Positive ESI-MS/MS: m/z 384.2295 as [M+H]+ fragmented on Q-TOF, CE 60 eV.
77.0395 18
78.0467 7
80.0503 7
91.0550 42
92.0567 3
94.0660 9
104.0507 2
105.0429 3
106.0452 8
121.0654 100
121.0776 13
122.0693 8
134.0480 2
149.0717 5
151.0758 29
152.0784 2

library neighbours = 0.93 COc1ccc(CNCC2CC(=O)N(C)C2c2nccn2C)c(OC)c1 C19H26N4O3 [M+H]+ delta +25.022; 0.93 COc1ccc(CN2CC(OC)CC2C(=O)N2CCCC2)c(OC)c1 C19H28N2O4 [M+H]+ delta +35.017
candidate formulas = C19H36ClF2NS (-0.7 ppm), C12H30FN9O2S (-1.3 ppm), C22H29N3O3 (+3.5 ppm), C14H28F3N7O2 (-9.0 ppm); 46 CHNOPSFCl formulas within 10 ppm
formula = C22H29N3O3
diagnostic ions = 121.0654 = methoxybenzyl, 91.0550 = benzyl/tropylium, 77.0395 = phenyl
smiles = c1(OC)cc(OC)ccc1CN(CC1CCC1)C(=O)C1CC1c1cnn(C)c1
